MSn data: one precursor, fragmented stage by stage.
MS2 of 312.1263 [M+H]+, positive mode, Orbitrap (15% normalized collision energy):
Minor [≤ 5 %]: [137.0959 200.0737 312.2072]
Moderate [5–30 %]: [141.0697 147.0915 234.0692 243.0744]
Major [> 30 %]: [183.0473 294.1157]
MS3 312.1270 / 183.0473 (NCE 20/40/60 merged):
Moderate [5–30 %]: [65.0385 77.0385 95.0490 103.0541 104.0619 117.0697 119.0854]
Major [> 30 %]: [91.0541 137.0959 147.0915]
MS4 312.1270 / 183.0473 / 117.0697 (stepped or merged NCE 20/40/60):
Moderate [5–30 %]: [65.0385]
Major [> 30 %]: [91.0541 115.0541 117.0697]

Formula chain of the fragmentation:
C15H22NO4S+, minus C6H11NO2 gives C9H11O2S+, minus H2O2S gives C9H9+
{"formula": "C15H21NO4S", "smiles": "CC(C)c1ccc(S(=O)(=O)NC2CCC(C(=O)O)C2)cc1"}
